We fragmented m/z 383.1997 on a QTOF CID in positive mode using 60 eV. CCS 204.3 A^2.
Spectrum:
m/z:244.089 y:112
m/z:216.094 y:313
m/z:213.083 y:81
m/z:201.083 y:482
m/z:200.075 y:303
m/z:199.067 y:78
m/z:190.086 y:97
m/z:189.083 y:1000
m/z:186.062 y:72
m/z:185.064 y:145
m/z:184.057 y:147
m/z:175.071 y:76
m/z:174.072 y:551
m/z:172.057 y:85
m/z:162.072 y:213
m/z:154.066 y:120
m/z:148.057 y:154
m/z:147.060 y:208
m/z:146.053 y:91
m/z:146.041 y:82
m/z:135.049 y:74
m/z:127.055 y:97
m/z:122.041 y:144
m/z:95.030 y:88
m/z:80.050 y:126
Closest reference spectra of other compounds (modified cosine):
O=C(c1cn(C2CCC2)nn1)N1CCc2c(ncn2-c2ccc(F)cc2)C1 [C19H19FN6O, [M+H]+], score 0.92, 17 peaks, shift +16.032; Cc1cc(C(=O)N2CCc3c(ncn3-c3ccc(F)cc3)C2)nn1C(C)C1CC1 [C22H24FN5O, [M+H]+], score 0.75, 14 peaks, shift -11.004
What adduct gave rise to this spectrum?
[M+H]+
Candidate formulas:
C20H23FN6O (+1.8 ppm), C20H31FN2S2 (+3.0 ppm), C17H27FN6OS (-7.0 ppm); 68 CHNOPSFCl formulas within 10 ppm
Neutral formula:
C20H23FN6O
Fragment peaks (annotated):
201.083 C12H10FN2+, 189.083 C11H10FN2+, 174.072 C11H9FN+
Known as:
4-[1-(4-fluorophenyl)-1H,4H,5H,6H,7H-imidazo[4,5-c]pyridine-5-carbonyl]-1-(3-methylbutyl)-1H-1,2,3-triazole
Suggested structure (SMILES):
CC(C)CCn1cc(C(=O)N2CCc3c(ncn3-c3ccc(F)cc3)C2)nn1
